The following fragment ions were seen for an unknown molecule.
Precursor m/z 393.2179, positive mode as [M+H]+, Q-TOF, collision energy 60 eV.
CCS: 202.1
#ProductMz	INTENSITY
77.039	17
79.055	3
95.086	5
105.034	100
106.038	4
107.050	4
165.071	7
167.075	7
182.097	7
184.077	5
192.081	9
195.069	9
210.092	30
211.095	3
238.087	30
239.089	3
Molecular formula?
C24H28N2O3
Identity:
N-(2-methyl-5-{1-oxa-4-azaspiro[5.5]undecane-4-carbonyl}phenyl)benzamide
Translate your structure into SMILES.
Cc1ccc(C(=O)N2CCOC3(CCCCC3)C2)cc1NC(=O)c1ccccc1
